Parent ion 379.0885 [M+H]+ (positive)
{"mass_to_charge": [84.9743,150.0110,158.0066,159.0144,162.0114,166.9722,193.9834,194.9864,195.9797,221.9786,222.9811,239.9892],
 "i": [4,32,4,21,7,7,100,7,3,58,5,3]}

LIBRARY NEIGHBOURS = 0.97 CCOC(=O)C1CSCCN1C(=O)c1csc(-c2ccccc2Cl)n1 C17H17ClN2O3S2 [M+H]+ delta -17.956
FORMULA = C18H19ClN2O3S
SMILES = O=C(O)CCC1CCCN(C(=O)c2csc(-c3ccccc3Cl)n2)C1
INSTRUMENT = Bruker timsTOF Pro 2
COLLISION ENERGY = 60 eV
CCS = 185.8
